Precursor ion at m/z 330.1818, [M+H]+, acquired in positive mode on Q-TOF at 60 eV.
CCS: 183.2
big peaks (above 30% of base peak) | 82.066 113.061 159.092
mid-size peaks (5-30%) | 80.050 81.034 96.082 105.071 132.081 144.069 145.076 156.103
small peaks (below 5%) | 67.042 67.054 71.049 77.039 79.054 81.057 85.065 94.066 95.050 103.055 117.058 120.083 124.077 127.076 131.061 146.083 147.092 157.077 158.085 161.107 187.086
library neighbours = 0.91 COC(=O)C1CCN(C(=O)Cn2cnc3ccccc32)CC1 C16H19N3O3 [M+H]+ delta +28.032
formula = C18H23N3O3
precursor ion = C18H24N3O3+
smiles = COC(=O)C1CCN(C(=O)Cn2cnc3cc(C)c(C)cc32)CC1
name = methyl 1-[2-(5,6-dimethyl-1H-1,3-benzodiazol-1-yl)acetyl]piperidine-4-carboxylate
